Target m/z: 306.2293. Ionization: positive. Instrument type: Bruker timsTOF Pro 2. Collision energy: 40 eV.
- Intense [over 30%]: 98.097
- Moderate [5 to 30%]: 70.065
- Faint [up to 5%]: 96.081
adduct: [M+H]+
neutral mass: 305.2216
candidate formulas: C16H27N5O (+1.5 ppm), C13H28FN5O2 (-2.2 ppm), C16H35NS2 (+3.1 ppm), C13H31N5OS (-9.5 ppm); 7 CHNOPSFCl formulas within 10 ppm
formula: C16H27N5O
smiles: CCn1ccnc1C(=O)N1CCN(C2CCCN(C)C2)CC1
